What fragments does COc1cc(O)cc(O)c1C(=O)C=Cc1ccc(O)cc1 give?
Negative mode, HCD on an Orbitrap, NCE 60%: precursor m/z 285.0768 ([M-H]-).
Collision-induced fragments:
119.0495	100
65.0027	28
97.0288	15
94.0054	14
122.0002	9
269.0445	9
89.0026	7
149.9950	7
91.0183	6
151.0029	5
165.0184	5
164.0106	5
177.0184	5
121.0288	4
107.0132	4
145.0287	3
108.0210	3
200.0469	3
117.0340	3
241.0494	2
